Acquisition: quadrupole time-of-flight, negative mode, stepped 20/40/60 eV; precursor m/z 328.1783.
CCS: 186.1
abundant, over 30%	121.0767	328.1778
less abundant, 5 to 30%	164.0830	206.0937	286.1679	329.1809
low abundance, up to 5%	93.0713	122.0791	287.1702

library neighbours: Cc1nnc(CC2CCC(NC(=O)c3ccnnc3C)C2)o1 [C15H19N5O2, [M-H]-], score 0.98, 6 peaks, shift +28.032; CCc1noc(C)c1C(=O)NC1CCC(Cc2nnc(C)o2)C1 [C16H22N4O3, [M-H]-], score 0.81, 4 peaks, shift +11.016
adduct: [M-H]-
candidate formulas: C17H23N5O2 (+1.2 ppm), C12H26F3N5S (-1.6 ppm), C15H22F3N5 (+8.6 ppm); 27 CHNOPSFCl formulas within 10 ppm
formula: C17H23N5O2
precursor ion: C17H22N5O2-
fragments: 286.1679 C15H20N5O-; 206.0937 C10H12N3O2-; 121.0767 C7H9N2-
groups: amide
smiles: CCc1cc(C(=O)NC2CCC(Cc3nnc(C)o3)C2)c(C)nn1
